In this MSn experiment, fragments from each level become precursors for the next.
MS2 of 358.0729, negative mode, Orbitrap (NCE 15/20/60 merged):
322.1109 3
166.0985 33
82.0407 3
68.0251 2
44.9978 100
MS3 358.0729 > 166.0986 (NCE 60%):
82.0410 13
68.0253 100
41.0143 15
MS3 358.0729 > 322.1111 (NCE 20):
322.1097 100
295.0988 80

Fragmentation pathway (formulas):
C15H18Cl2N3O3- -(C7H6Cl2O2)-> C8H12N3O-
{"adduct": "[M+HCOO]-", "formula": "C14H17Cl2N3O", "smiles": "CCCCC(O)(Cn1cncn1)c1ccc(Cl)cc1Cl", "name": "Hexaconazole"}
